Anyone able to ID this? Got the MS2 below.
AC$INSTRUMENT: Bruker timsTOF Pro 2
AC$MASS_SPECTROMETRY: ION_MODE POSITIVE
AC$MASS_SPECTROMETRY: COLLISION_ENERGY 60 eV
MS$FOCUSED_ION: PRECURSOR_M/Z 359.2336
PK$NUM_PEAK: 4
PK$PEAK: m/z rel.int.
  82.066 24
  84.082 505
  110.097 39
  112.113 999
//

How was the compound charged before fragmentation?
[M+H]+
Which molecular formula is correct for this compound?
C21H30N2O3
SMILES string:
CCN(CCOc1ccc2c(C)cc(=O)oc2c1)CC1CCCN1CC
Give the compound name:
7-(2-{ethyl[(1-ethylpyrrolidin-2-yl)methyl]amino}ethoxy)-4-methyl-2H-chromen-2-one
